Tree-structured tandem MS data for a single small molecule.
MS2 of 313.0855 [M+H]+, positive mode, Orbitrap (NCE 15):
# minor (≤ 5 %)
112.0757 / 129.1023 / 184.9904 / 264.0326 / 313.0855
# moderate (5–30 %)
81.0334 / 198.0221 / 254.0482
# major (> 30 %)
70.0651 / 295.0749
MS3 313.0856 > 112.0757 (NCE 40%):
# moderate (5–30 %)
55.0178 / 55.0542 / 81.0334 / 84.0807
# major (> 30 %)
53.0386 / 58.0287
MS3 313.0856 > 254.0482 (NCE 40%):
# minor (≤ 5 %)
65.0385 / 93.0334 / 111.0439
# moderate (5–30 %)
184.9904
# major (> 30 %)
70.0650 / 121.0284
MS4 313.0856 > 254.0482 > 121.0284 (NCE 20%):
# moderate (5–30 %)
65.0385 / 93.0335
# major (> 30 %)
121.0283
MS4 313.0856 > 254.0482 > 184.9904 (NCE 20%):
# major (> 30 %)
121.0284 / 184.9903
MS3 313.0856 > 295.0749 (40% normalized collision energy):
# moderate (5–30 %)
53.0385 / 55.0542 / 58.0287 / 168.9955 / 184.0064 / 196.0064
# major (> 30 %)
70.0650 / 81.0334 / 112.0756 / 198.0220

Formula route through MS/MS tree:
C13H17N2O5S+ -(C7H7NO4S)-> C6H10NO+
C13H17N2O5S+ -(C2H5NO)-> C11H12NO4S+ -(C4H7NO2S)-> C7H5O2+
C13H17N2O5S+ -(C2H5NO)-> C11H12NO4S+ -(C4H7N)-> C7H5O4S+
C13H17N2O5S+ -(H2O)-> C13H15N2O4S+
Which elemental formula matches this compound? C13H16N2O5S
Which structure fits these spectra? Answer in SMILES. CNC(=O)C1CCCN1S(=O)(=O)c1ccccc1C(=O)O
